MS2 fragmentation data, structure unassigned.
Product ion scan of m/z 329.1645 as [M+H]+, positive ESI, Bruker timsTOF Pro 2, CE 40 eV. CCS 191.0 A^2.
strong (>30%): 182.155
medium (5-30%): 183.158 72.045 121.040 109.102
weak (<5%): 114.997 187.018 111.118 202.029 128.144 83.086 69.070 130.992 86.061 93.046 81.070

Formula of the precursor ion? C14H25N4O3S+. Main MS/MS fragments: 182.155 C11H20NO+, 121.040 C6H5N2O+, 114.997 C3H3N2OS+, 109.102 C8H13+, 72.045 C3H6NO+. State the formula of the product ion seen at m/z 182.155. C11H20NO+. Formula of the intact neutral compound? C14H24N4O3S. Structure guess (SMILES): NS(=O)(=O)c1cnn(CCC(=O)NCCC2CCCCC2)c1.
